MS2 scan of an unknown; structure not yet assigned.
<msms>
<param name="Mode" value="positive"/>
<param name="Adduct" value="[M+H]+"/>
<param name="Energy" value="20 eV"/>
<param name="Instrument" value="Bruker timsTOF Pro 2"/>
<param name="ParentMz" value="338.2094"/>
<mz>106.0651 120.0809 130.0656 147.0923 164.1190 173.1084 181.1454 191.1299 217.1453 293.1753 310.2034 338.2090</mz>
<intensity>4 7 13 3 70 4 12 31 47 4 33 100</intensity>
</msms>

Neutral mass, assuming [M+H]+: 338.2094 - 1.0073 = 337.2021 Da.
A 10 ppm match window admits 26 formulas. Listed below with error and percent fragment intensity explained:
C15H24FN7O -1.5 ppm, 100%
C18H23N7 +1.9 ppm, 98%
C17H28ClN5 -3.6 ppm, 84%
C15H27N7S -8.1 ppm, 84%
Candidate C18H23N7 preferred (+1.9 ppm, RDBE 11); candidates such as C15H24FN7O achieve the same coverage only with more heteroatom kinds.
Explained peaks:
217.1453 C12H17N4+, loss of C6H7N3
191.1299 C10H15N4+, loss of C8H9N3
181.1454 C9H17N4+, loss of C9H7N3
164.1190 C9H14N3+, loss of C9H10N4
147.0923 C9H11N2+, loss of C9H13N5
The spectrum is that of N-[(1-phenyl-1H-1,2,3-triazol-4-yl)methyl]-2-(propan-2-yl)-5H,6H,7H,8H-[1,2,4]triazolo[1,5-a]pyridin-6-amine, C18H23N7, SMILES CC(C)c1nc2n(n1)CC(NCc1cn(-c3ccccc3)nn1)CC2.
WARNING: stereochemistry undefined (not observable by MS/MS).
